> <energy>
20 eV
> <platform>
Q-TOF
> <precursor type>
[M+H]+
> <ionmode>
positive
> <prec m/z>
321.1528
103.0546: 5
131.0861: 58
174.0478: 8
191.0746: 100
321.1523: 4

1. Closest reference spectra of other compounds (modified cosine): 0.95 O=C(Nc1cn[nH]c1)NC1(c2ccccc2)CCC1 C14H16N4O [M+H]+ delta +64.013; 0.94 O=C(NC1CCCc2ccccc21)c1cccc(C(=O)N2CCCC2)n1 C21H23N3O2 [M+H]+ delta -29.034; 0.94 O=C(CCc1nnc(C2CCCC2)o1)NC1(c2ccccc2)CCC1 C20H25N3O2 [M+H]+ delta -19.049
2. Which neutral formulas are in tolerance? C16H18F2N4O (+2.0 ppm), C10H20N6O6 (+3.4 ppm), C18H21FO4 (+9.8 ppm); 36 CHNOPSFCl formulas within 10 ppm
3. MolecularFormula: C16H18F2N4O
4. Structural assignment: O=C(Nc1cnn(CC(F)F)c1)NC1(c2ccccc2)CCC1
